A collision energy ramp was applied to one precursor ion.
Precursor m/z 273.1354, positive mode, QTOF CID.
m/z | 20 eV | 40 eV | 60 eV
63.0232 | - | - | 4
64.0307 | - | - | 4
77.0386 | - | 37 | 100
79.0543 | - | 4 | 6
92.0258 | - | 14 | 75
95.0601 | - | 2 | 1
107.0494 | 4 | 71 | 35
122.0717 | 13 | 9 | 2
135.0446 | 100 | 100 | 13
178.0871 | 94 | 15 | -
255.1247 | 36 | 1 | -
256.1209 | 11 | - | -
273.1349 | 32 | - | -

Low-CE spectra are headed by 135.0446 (C8H7O2+); high-CE spectra are headed by 77.0386 (C6H5+).
adduct: [M+H]+
fragments: 255.1247 C14H15N4O+; 178.0871 C10H12NO2+; 135.0446 C8H7O2+; 122.0717 C6H8N3+; 107.0494 C7H7O+; 92.0258 C4H2N3+; 77.0386 C6H5+
formula: C14H16N4O2
smiles: COc1cccc(C(=O)NCCNc2cnccn2)c1
name: 3-methoxy-N-{2-[(pyrazin-2-yl)amino]ethyl}benzamide
